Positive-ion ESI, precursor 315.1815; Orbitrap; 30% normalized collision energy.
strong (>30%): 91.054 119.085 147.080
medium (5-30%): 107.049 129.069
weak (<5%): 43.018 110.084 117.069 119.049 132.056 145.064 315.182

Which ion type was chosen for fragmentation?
[M+H]+
Any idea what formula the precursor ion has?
C17H23N4O2+
Major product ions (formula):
147.080 C10H11O+, 129.069 C10H9+, 119.085 C9H11+, 119.049 C8H7O+, 107.049 C7H7O+, 91.054 C7H7+
m/z 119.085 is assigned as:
C9H11+
What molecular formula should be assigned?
C17H22N4O2
Tentative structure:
c1ccc(OC2CC2)c(Cn2cc(CN3CCOCC3)nn2)c1
